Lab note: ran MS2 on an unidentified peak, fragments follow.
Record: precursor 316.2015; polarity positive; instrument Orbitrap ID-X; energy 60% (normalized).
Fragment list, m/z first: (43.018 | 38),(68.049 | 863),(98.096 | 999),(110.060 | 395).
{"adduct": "[M+H]+", "neutral_mass": "315.1947", "precursor_ion": "C18H26N3O2+", "fragments": "110.060 C6H8NO+, 98.096 C6H12N+, 68.049 C4H6N+, 43.018 C2H3O+", "formula": "C18H25N3O2", "rdbe": "8", "groups": "tertiary amine; pyridine; piperidine", "name": "2-({1-[(3,5-dimethyl-1,2-oxazol-4-yl)methyl]piperidin-4-yl}methoxy)-3-methylpyridine", "smiles": "C1CC(COc2ncccc2C)CCN1Cc1c(C)noc1C"}
